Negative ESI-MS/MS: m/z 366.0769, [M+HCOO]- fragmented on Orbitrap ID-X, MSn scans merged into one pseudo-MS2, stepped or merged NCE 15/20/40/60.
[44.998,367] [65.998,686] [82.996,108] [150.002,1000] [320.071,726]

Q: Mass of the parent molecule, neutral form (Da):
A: 321.0783
Q: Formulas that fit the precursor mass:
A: C14H12F5NO2 (-0.4 ppm), C14H15N3O4S (+1.2 ppm), C15H8FN7O (+3.9 ppm), C13H20ClNO4S (-4.5 ppm); 39 CHNOPSFCl formulas within 5 ppm
Q: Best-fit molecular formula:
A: C14H15N3O4S
Q: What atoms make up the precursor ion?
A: C15H16N3O6S-
Q: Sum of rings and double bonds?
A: 9
Q: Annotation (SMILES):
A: NC(=O)C1(O)CCN(C(=O)c2cc(-c3cccs3)on2)CC1
